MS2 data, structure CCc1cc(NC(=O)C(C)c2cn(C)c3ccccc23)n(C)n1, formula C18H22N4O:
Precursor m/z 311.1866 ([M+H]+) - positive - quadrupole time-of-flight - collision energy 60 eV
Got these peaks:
96.0560	9	C4H6N3+
115.0551	15	C9H7+
124.0515	36	C5H6N3O+
143.0735	100	C10H9N+
152.0829	21	C7H10N3O+
157.0891	9	C11H11N+
158.0973	62	C11H12N+
